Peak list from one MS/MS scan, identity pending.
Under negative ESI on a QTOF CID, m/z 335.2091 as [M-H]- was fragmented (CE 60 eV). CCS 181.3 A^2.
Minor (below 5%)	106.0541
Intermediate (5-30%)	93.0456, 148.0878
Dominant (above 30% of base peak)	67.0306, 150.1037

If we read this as [M-H]-, the neutral should be 335.2091 + 1.0073 = 336.2164 Da.
Formula: C17H28N4O3, +0.7 ppm, RDBE 6 (one of 18 candidates at 10 ppm).
Sub-formulas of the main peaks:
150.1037 C8H12N3-, loss of C9H15NO3
148.0878 C8H10N3-, loss of C9H17NO3
106.0541 C6H6N2-, loss of C11H21N2O3
93.0456 C5H5N2-, loss of C12H22N2O3
67.0306 C3H3N2-, loss of C14H24N2O3
The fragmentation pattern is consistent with COCC1(CNC(=O)N2CCCCC2c2cc[nH]n2)CCOCC1, formula C17H28N4O3.
